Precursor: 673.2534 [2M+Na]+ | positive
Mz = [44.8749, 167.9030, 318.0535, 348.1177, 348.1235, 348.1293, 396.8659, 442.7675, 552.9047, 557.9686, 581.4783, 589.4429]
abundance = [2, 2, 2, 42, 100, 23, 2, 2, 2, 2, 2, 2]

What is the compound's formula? C19H19NO4. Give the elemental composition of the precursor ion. C38H38N2NaO8+. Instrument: Bruker timsTOF Pro 2. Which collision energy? stepped 20/40/60 eV. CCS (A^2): 237.2.
